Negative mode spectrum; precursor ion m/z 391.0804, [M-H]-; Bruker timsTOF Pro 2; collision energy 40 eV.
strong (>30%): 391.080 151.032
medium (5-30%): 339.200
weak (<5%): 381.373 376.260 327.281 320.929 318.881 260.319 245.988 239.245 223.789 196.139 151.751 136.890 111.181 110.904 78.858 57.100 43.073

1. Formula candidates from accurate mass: C18H18ClFN4OS (+0.7 ppm), C15H21O10P (+1.1 ppm), C9H18ClF5N4O5 (-2.3 ppm), C17H23F2O2PS2 (+8.1 ppm), C16H11F3N6O3 (+8.2 ppm); 191 CHNOPSFCl formulas within 10 ppm
2. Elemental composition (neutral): C18H18ClFN4OS
3. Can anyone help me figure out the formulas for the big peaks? 151.032 C9H8Cl-
4. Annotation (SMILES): Cc1nn(C)c2sc(C(=O)NC3CCN(c4ccc(Cl)c(F)c4)C3)cc12
